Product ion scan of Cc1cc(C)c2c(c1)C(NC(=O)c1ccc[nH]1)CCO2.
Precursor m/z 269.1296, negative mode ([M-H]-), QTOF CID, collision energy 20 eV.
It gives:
109.041=64 (C5H5N2O-) | 121.066=4 (C8H9O-) | 148.076=13 (C9H10NO-) | 176.108=100 (C11H14NO-) | 241.098=5 (C14H13N2O2-) |
269.130=46 (C16H17N2O2-)
Collision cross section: 172.6
